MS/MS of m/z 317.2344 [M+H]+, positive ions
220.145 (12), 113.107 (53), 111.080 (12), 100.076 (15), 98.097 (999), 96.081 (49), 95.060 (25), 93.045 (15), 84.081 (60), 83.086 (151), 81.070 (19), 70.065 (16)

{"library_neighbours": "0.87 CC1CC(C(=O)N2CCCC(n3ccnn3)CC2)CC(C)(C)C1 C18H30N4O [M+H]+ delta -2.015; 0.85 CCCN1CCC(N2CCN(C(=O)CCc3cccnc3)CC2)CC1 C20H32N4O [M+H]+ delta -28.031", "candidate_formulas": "C15H29FN4O2 (-1.0 ppm), C18H28N4O (+2.6 ppm), C17H32O5 (+6.8 ppm), C15H32N4OS (-8.1 ppm); 10 CHNOPSFCl formulas within 10 ppm", "formula": "C18H28N4O", "fragments": "113.107 C6H13N2+, 98.097 C6H12N+, 96.081 C6H10N+, 84.081 C5H10N+, 83.086 C6H11+", "name": "N-(azepan-4-yl)-2-cyclopentyl-N-[(pyrimidin-5-yl)methyl]acetamide", "smiles": "O=C(CC1CCCC1)N(Cc1cncnc1)C1CCCNCC1", "instrument": "Bruker timsTOF Pro 2", "collision_energy": "40 eV", "ccs": "183.5"}
